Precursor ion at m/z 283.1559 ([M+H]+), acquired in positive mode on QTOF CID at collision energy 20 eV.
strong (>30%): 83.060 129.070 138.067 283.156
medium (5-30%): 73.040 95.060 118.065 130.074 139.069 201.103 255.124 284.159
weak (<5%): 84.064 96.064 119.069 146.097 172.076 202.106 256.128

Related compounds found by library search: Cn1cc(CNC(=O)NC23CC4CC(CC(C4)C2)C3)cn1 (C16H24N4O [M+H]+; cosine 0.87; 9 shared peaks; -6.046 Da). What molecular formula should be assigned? C16H18N4O. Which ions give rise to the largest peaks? 255.124 C14H15N4O+; 201.103 C12H13N2O+; 138.067 C6H8N3O+; 129.070 C10H9+; 118.065 C8H8N+; 95.060 C5H7N2+; 83.060 C4H7N2+; 73.040 C2H5N2O+. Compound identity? N-[(1-methyl-1H-pyrazol-4-yl)methyl]-11-azatricyclo[6.2.1.0,2,7]undeca-2,4,6-triene-11-carboxamide. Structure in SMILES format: Cn1cc(CNC(=O)N2C3CCC2c2ccccc23)cn1.
